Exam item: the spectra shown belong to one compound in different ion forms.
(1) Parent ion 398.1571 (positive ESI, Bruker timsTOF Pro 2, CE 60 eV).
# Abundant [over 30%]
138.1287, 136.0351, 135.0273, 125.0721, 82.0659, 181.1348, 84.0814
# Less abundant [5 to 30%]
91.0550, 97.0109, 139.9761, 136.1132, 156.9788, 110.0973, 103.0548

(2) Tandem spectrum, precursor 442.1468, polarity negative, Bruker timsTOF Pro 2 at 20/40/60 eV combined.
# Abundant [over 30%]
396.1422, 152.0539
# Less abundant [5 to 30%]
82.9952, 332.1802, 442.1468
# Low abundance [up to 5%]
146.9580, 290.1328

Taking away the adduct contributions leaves 397.1498 from 398.1571 as [M+H]+, 397.1486 from 442.1468 as [M+HCOO]-.
Q: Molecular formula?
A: C18H27N3O3S2
Q: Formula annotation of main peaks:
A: from the [M+H]+ precursor, 138.1287 C9H16N+; 136.0351 C8H8S+; 135.0273 C8H7S+; 125.0721 C6H9N2O+; 82.0659 C5H8N+
Q: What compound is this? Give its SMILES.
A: C=C(C)CN1CCC(NC(=O)NC2CC(C)S(=O)(=O)c3sccc32)CC1
